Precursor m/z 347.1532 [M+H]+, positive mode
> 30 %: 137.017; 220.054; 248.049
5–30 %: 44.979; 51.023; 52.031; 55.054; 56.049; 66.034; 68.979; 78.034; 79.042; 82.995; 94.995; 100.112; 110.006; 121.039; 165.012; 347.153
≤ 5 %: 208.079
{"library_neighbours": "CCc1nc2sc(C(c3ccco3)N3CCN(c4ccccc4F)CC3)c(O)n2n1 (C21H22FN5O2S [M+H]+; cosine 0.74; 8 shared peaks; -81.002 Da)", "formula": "C17H22N4O2S", "fragments": "248.049 C11H10N3O2S+, 220.054 C10H10N3OS+, 165.012 C7H5N2OS+, 137.017 C6H5N2S+, 100.112 C6H14N+", "smiles": "CCc1nc2sc(C(c3ccco3)N3CCCC(C)C3)c(O)n2n1", "instrument": "Orbitrap ID-X, MSn scans merged into one pseudo-MS2", "collision_energy": "merged NCE 15/20/30/40/60"}
